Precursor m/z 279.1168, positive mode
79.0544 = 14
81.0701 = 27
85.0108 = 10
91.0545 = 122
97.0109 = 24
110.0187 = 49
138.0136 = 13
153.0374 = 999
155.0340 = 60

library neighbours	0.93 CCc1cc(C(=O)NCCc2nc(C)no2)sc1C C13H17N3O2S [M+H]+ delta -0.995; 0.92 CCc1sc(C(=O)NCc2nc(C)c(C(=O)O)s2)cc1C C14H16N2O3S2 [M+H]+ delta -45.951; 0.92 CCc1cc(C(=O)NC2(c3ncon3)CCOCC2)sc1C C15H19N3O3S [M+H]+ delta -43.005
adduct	[M+H]+
candidate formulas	C14H18N2O2S (+2.2 ppm), C13H20ClFO3 (+3.7 ppm), C12H20FO4P (+4.3 ppm); 28 CHNOPSFCl formulas within 10 ppm
formula	C14H18N2O2S
smiles	CCc1cc(C(=O)N(C)Cc2cc(C)on2)sc1C
instrument	Bruker timsTOF Pro 2
collision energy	stepped 20/40/60 eV
ccs	164.2
